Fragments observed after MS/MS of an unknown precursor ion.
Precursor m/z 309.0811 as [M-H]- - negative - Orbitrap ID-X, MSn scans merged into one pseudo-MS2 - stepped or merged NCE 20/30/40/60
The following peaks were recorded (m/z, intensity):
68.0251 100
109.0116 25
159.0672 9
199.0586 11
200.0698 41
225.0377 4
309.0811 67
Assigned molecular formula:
C16H14N4OS
Best-matching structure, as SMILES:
O=C(Nn1cnnc1)C(Sc1ccccc1)c1ccccc1
